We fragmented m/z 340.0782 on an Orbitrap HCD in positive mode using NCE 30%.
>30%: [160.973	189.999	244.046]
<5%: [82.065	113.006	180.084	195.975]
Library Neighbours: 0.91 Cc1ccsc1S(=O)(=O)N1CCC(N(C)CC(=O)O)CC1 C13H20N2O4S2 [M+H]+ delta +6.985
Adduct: [M+H]+
Formula: C14H17N3O3S2
Fragments: 244.046 C10H14NO2S2+, 189.999 C6H8NO2S2+, 160.973 C5H5O2S2+, 82.065 C5H8N+
Smiles: c1cnc(OC2CCCN(S(=O)(=O)c3ccc(C)s3)C2)nc1
